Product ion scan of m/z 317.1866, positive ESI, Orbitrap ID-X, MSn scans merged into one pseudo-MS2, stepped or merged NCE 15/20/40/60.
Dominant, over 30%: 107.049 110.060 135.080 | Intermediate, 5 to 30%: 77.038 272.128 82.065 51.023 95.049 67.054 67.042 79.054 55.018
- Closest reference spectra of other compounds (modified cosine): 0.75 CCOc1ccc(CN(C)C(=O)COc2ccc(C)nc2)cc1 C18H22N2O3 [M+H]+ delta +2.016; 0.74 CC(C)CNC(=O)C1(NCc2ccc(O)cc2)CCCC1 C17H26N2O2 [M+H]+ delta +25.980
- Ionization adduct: [M+H]+
- Calc. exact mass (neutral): 316.1787
- Formulas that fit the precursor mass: C11H24N8OS (-0.2 ppm), C15H25FN2O4 (-1.6 ppm), C9H26FN6O3P (+1.6 ppm), C18H24N2O3 (+2.0 ppm), C14H28F3O2P (+4.5 ppm); 14 CHNOPSFCl formulas within 5 ppm
- Formula: C18H24N2O3
- What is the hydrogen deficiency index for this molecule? 8
- In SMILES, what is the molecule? CCOc1ccc(CC(=O)NCC(c2ccco2)N(C)C)cc1
